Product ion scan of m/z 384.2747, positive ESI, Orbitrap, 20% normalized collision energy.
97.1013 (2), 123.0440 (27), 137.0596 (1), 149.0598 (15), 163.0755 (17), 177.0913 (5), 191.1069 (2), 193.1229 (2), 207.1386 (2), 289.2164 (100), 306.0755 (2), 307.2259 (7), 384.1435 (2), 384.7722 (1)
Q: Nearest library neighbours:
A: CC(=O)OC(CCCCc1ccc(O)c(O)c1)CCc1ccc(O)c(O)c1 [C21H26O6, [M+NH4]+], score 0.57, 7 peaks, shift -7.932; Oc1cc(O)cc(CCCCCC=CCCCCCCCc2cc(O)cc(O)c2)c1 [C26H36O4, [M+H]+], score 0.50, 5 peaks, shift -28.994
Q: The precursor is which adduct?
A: [M+NH4]+
Q: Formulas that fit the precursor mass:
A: C21H34O5 (+0.7 ppm), C22H38S2 (-1.7 ppm), C18H35FO6 (-2.4 ppm); 15 CHNOPSFCl formulas within 5 ppm
Q: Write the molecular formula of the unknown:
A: C21H34O5
Q: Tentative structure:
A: CC(=O)OC(CCCCCCCCCC(C)O)Cc1cc(O)cc(O)c1
Q: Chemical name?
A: [(2R,12S)-1-(3,5-dihydroxyphenyl)-12-hydroxytridecan-2-yl] acetate
